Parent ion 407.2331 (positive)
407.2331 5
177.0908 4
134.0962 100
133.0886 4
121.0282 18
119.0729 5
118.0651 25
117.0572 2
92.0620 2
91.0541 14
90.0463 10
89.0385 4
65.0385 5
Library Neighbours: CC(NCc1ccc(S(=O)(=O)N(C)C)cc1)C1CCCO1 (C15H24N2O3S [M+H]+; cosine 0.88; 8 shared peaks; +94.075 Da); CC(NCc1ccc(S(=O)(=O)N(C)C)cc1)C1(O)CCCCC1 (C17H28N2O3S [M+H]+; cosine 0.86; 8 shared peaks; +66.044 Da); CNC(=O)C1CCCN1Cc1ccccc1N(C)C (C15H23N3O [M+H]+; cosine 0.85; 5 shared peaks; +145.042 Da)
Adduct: [M+H]+
Formula: C25H30N2O3
Precursor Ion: C25H31N2O3+
Fragments: 134.0962 C9H12N+; 121.0282 C7H5O2+; 118.0651 C8H8N+
Diagnostic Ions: 91.0541 = benzyl/tropylium
Smiles: c1cc(C(=O)N(Cc2ccc(N(C)C)cc2)Cc2ccco2)ccc1OCC(C)C
Instrument: Orbitrap ID-X, MSn scans merged into one pseudo-MS2
Collision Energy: merged NCE 20/30/40/60
